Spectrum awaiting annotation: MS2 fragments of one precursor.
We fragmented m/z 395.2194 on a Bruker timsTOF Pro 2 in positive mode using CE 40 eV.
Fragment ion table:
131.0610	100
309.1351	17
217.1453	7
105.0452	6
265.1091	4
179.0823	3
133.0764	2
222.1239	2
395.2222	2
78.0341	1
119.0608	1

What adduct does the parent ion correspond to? [M+H]+
Which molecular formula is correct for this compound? C21H26N6O2
Give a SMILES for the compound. CC1Cc2c(C(=O)N3CCN(Cc4cn5ccccc5n4)CC3)n[nH]c2C(C)O1
